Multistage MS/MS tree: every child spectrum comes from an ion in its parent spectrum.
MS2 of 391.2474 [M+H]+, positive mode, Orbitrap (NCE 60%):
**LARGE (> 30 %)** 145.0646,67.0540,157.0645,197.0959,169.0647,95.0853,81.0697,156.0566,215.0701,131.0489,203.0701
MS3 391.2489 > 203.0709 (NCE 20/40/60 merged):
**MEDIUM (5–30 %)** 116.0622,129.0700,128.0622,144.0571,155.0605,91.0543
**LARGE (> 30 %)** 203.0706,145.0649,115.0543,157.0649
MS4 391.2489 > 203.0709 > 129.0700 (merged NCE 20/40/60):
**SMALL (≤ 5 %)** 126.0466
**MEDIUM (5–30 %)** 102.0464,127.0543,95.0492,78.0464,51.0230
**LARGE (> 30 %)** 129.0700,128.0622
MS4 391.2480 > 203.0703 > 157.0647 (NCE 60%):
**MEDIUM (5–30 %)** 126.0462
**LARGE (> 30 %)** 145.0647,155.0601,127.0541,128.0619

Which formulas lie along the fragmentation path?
C23H35O5+ -(C11H24O2)-> C12H11O3+ -(C2H2O3)-> C10H9+
C23H35O5+ -(C11H24O2)-> C12H11O3+ -(CH2O2)-> C11H9O+
Top-ranked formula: C23H34O5. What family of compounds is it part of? Benzenoids > Benzene and substituted derivatives > Phenoxyacetic acid derivatives. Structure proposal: CCCCCC(O)CCC1C(O)CC2Cc3c(cccc3OCC(=O)O)CC21. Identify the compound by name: Treprostinil.
